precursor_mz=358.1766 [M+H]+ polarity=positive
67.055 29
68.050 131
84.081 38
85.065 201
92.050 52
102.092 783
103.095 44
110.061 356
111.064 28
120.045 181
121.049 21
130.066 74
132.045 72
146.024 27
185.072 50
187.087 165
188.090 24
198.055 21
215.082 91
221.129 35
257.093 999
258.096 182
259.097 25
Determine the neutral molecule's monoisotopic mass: 357.1689
Which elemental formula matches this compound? C19H23N3O4
Fragmentation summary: 257.093 C14H13N2O3+, 215.082 C12H11N2O2+, 187.087 C11H11N2O+, 120.045 C7H6NO+, 110.061 C6H8NO+, 102.092 C5H12NO+, 85.065 C5H9O+, 68.050 C4H6N+
Which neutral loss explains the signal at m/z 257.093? C5H11NO
Putative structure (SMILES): Cc1noc(C)c1CC(=O)Nc1ccccc1C(=O)NCC1CCCO1
Proposed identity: 2-[2-(3,5-dimethyl-1,2-oxazol-4-yl)acetamido]-N-[(oxolan-2-yl)methyl]benzamide
Instrument: Bruker timsTOF Pro 2
CE: 20/40/60 eV combined
Collision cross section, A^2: 180.5
